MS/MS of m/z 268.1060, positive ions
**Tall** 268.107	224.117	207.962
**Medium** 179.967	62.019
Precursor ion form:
[M+Na]+
Candidate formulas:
C5H17ClFN7O (+0.3 ppm), C13H15N3O2 (+1.4 ppm), C8H18F3N3S (-2.3 ppm), C10H16FN3O3 (-3.2 ppm), C8H16ClN7 (+4.9 ppm); 6 CHNOPSFCl formulas within 5 ppm
What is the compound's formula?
C13H15N3O2
Assigned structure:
Cc1ccc(-n2nnc(C(=O)O)c2C(C)C)cc1
MS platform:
Orbitrap ID-X
Energy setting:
NCE 20%
